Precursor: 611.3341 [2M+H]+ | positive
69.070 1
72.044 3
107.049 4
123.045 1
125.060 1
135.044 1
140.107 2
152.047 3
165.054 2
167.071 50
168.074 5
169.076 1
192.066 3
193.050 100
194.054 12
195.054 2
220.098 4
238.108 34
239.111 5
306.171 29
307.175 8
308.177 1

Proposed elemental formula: C17H23NO4
Write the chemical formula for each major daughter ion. 306.171 C17H24NO4+, 238.108 C12H16NO4+, 193.050 C10H9O4+, 167.071 C9H11O3+, 107.049 C7H7O+
Proposed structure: CCN(C(=O)c1cc(OC)c2c(c1)OCCO2)C1CCCC1
Instrument: Bruker timsTOF Pro 2
Collision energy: 60 eV
CCS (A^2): 244.6
